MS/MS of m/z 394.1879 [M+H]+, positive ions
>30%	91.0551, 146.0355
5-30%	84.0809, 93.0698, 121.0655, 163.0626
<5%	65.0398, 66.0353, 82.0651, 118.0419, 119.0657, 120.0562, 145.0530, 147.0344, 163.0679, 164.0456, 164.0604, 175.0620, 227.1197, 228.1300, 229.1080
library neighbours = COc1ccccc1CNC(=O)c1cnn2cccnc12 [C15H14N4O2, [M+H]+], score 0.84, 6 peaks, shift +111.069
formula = C21H23N5O3
diagnostic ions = 91.0551 = benzyl/tropylium, 84.0809 = tetrahydropyridinium (piperidine type)
name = N-{1-[2-(2-methoxyphenyl)acetyl]piperidin-4-yl}imidazo[1,2-a]pyrimidine-2-carboxamide
smiles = COc1ccccc1CC(=O)N1CCC(NC(=O)c2cn3cccnc3n2)CC1
instrument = Bruker timsTOF Pro 2
collision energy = 60 eV
ccs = 261.5
